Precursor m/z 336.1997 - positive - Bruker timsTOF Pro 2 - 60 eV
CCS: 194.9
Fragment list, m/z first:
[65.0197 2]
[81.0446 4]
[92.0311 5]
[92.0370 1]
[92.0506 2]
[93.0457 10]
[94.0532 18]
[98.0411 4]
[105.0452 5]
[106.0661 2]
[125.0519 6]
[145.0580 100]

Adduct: [M+H]+
Formula: C17H23F2N5
Smiles: Cc1cccc(NCC2CCN(Cc3cnn(CC(F)F)c3)C2)n1
